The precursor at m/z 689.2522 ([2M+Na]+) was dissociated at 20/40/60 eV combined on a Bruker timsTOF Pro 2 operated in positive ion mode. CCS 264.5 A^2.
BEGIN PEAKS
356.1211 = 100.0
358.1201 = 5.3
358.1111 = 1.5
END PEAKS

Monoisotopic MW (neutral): 333.1311
Q: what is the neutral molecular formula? C17H20FN3OS
